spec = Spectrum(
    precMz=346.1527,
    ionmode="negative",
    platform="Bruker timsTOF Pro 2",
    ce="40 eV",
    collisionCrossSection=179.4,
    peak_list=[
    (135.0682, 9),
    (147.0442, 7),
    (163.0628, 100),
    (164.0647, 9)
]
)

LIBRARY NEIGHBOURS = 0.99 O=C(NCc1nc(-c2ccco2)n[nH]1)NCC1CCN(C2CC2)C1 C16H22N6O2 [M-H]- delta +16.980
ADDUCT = [M-H]-
CANDIDATE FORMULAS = C13H22FN5O5 (-1.5 ppm), C16H21N5O4 (+1.8 ppm), C14H26N3O5P (-3.0 ppm), C15H26ClN3O4 (-3.5 ppm), C15H24F2N3O2P (+7.4 ppm); 46 CHNOPSFCl formulas within 10 ppm
FORMULA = C16H21N5O4
FRAGMENTS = 163.0628 C7H7N4O-, 147.0442 C9H7O2-, 135.0682 C6H7N4-
SMILES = O=C(NCc1nc(-c2ccco2)n[nH]1)NC1CC(O)C12CCOCC2
